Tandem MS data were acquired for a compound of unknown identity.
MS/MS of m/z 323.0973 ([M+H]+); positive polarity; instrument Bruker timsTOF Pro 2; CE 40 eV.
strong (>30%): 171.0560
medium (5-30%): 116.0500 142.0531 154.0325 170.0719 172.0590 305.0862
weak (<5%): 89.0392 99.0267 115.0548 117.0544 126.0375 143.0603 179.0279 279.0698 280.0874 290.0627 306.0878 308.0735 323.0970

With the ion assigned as [M+H]+, the free molecule has mass 323.0973 - 1.0073 = 322.0900.
Mass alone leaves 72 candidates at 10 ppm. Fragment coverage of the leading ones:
C14H15FN4O2S +0.2 ppm, 83%
C15H19N2O2PS -1.4 ppm, 80%
C16H19ClN2OS -2.0 ppm, 79%
C17H14N4OS +3.7 ppm, 90%
Preferred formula C17H14N4OS -- +3.7 ppm, RDBE 13, strongest fragment support.
Formulas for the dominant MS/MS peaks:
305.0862 C17H13N4S+, loss of water (H2O)
171.0560 C10H7N2O+, loss of C7H8N2S
170.0719 C10H8N3+, loss of C7H7NOS
154.0325 C7H8NOS+, loss of C10H7N3
142.0531 C9H6N2+, loss of C8H9N2OS
Substructures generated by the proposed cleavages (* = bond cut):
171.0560 *C(=O)c1ccn(-c2ccccc2)n1
154.0325 *C(=O)Nc1sc(CC)cc1*
142.0531 *c1ccn(-c2ccccc2)n1
This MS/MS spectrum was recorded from c1(CC)cc(C#N)c(NC(=O)c2ccn(-c3ccccc3)n2)s1, which has the formula C17H14N4OS.
Isomers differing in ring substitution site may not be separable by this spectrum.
